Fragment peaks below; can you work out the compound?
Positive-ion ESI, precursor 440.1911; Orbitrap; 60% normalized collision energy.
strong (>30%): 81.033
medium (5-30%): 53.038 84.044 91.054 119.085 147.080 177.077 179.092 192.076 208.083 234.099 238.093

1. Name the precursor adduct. [M+H]+
2. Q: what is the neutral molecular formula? C22H25N5O5
3. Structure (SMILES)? Cc1ccccc1OCC(O)Cn1c(NCc2ccco2)nc2c1c(=O)n(C)c(=O)n2C
